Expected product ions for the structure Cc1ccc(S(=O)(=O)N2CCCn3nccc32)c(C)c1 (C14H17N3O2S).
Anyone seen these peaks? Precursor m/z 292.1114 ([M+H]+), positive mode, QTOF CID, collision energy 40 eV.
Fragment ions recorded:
strong (>30%): 95.0483 122.0717 123.0795
medium (5-30%): 68.0375 94.0406 95.0608 105.0704 108.0560
weak (<5%): 67.0297 81.0449 94.0529 105.0452 106.0530
Collision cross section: 165.4
